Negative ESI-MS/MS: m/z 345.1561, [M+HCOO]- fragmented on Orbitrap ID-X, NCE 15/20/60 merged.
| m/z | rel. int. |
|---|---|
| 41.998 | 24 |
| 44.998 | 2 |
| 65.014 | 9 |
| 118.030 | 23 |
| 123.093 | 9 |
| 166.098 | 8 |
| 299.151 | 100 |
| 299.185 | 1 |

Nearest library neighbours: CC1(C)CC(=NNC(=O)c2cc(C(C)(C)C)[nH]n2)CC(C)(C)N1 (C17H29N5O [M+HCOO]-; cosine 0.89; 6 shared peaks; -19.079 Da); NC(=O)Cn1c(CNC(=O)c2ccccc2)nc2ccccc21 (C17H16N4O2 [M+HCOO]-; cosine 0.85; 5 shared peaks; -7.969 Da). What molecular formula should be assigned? C16H20N4O2. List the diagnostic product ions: 41.998 = cyanate. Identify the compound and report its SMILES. COc1ccc(C=NNC(=O)c2cc(C(C)(C)C)[nH]n2)cc1.
